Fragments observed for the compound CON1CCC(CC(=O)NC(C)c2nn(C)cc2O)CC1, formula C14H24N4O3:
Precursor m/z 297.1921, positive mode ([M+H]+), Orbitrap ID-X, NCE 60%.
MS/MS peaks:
abundant: 125.0705	56.0492	82.0647
less abundant: 42.0337	98.0596	70.0648	54.0336	80.0491	126.0909	68.0491	84.0804	72.0440	82.0522	97.0756	44.0493
low abundance: 98.0960
